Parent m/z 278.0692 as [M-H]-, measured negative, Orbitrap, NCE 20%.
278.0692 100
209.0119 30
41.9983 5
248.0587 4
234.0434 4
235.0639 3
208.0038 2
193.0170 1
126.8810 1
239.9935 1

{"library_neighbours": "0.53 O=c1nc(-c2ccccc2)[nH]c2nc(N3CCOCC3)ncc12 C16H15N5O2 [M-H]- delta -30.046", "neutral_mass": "279.0775", "formula": "C13H14ClN3O2", "precursor_ion": "C13H13ClN3O2-", "fragments": "248.0587 C12H11ClN3O-, 235.0639 C12H12ClN2O-, 234.0434 C11H9ClN3O-, 41.9983 CNO-", "diagnostic_ions": "41.9983 = cyanate", "class": "Benzene and substituted derivatives / Halobenzenes", "groups": "urea, benzene ring, morpholine, aryl chloride", "name": "Imepitoin", "smiles": "O=C1N=C(N2CCOCC2)CN1c1ccc(Cl)cc1"}
